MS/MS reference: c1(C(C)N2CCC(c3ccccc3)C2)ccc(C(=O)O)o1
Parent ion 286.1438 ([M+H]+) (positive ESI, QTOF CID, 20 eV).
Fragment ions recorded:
139.040  1.000; 148.113  0.475; 95.050  0.059; 286.144  0.051; 93.034  0.025; 146.097  0.021
